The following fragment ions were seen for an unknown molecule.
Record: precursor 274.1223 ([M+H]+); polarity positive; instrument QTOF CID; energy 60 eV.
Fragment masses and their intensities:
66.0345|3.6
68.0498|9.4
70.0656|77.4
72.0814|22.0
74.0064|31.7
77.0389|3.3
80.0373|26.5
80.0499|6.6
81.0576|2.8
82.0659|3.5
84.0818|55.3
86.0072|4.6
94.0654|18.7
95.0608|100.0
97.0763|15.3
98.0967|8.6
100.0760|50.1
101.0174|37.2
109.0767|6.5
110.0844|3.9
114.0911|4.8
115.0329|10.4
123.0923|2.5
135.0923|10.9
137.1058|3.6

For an [M+H]+ ion, the uncharged species has mass 274.1223 - 1.0073 = 273.1150 Da.
Considering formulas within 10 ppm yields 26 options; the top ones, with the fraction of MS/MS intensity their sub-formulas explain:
C9H13F2N7O +0.2 ppm, 72%
C11H19N3O3S +1.1 ppm, 87%
C9H16FN7S -7.9 ppm, 77%
Scoring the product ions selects C11H19N3O3S (mass error +1.1 ppm, RDBE 4).
Top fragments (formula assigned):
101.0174 C3H5N2S+, loss of C8H15NO3
100.0760 C5H10NO+, loss of C6H10N2O2S
95.0608 C5H7N2+, loss of C6H13NO3S
84.0818 C5H10N+, loss of C6H10N2O3S
70.0656 C4H8N+, loss of C7H12N2O3S
The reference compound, N1(S(=O)(=O)c2cn(C)c(C)n2)CC(C)OCC1C, has the formula C11H19N3O3S.
